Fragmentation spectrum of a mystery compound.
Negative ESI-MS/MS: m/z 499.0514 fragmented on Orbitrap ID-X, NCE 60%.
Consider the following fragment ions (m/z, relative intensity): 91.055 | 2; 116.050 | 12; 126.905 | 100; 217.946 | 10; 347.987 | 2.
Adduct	[M-H]-
Formula	C23H21IN2O3
Smiles	O=C(O)c1cc(I)ccc1NC(=O)C(Cc1ccccc1)NCc1ccccc1
